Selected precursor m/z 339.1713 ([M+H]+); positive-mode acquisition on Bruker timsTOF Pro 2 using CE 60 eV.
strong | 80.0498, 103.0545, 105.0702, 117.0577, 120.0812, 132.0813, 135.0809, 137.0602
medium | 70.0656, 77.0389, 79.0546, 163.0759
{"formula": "C20H22N2O3", "groups": "amide; methoxy; benzene ring; pyridine; pyrrolidine", "smiles": "O(C)c1ccc2c(c1)OCC(C(=O)N1CCCC1c1ccccn1)C2"}
